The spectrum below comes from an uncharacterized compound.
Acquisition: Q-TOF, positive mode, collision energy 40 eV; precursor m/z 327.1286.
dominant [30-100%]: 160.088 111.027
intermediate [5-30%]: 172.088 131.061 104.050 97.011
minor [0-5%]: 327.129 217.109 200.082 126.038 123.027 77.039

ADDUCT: [M+H]+
FORMULA: C17H18N4OS
SMILES: Cc1nc(-c2ccccc2)n(CC(=O)NCCc2cccs2)n1
